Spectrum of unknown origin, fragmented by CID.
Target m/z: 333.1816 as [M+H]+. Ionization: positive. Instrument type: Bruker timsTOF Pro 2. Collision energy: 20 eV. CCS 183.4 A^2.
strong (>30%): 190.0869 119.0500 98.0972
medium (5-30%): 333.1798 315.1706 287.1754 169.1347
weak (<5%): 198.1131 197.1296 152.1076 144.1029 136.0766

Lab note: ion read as [M+H]+, so M = 333.1816 - 1.0073 = 332.1743 Da.
Note: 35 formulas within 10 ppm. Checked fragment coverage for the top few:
C11H24N8O2S +0.1 ppm, 71%
C9H26FN6O4P +1.8 ppm, 79%
C18H24N2O4 +2.2 ppm, 100%
C16H21FN6O -5.3 ppm, 97%
m/z 144.1029 cannot arise from C16H21FN6O, but from C18H24N2O4 it is readily C7H14NO2+.
Selected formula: C18H24N2O4 (error +2.2 ppm, RDBE 8).
Fragments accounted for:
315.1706 C18H23N2O3+, loss of water (H2O)
287.1754 C17H23N2O2+, loss of formic acid (or H2O + CO) (CH2O2)
190.0869 C11H12NO2+, loss of C7H13NO2
169.1347 C9H17N2O+, loss of C9H8O3
144.1029 C7H14NO2+, loss of C11H11NO2
119.0500 C8H7O+, loss of C10H18N2O3
98.0972 C6H12N+, loss of C12H13NO4
Assign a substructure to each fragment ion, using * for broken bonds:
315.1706 *C(=O)C1(NC(=O)CCNC(=O)c2ccccc2C)CCCCC1
287.1754 *C1(NC(=O)CCNC(=O)c2ccccc2C)CCCCC1
190.0869 *C(=O)CCNC(=O)c1ccccc1C
169.1347 *NCCC(=O)NC1(*)CCCCC1
The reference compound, c1cccc(C(=O)NCCC(=O)NC2(C(=O)O)CCCCC2)c1C, has the formula C18H24N2O4.
